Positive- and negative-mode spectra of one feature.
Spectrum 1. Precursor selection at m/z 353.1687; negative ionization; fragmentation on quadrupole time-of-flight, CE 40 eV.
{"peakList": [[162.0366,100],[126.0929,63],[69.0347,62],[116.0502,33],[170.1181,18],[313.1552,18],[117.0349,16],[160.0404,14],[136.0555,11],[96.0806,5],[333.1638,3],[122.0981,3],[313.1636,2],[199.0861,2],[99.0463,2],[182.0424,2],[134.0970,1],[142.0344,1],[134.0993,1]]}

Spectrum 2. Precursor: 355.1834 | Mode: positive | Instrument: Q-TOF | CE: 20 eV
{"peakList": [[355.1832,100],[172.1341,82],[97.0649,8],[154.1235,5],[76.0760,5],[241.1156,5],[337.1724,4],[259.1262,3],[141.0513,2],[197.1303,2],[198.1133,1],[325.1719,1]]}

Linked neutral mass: 354.1760 from 353.1687 as [M-H]-, 354.1761 from 355.1834 as [M+H]+
Predicted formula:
C18H24F2N2O3
Exercise: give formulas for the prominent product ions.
from the [M-H]- precursor, 170.1181 C9H16NO2-, 162.0366 C9H5FNO-, 126.0929 C7H12NO-, 116.0502 C8H6N-, 69.0347 C4H5O-
Identify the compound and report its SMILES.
CC1CN(C(=O)NC(c2ccccc2)C(F)F)CC2(CCOCC2)O1
